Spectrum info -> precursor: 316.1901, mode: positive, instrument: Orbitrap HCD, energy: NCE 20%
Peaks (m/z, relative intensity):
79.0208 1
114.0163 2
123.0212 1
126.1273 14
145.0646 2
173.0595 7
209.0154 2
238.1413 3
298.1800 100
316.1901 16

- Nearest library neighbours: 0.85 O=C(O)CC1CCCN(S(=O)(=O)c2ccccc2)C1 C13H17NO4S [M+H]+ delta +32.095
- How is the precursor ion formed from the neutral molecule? [M+H]+
- What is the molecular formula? C19H25NO3
- What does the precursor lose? H2O (water) to 298.1800
- What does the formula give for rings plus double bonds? 8
- Structural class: Phenylpropanoids and polyketides > Phenylpropanoic acids
- Which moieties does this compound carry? carboxylic acid, amide, benzene ring, pyrrolidine
- Please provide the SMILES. O=C(O)C(CC(=O)N1CC2CCCCC2C1)Cc1ccccc1
- Name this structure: Mitiglinide
